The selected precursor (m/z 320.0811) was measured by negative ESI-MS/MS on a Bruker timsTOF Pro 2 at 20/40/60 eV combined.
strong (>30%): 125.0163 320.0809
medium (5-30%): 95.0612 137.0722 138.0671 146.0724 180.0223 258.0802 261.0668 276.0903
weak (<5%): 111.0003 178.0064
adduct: [M-H]-
precursor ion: C15H15ClN3O3-
formula: C15H16ClN3O3
rdbe: 9
groups: carboxylic acid, amide, benzene ring, pyrazole, aryl chloride
smiles: N(CC(=O)O)(Cc1ccc(Cl)cc1)C(=O)c1cc(C)n(C)n1
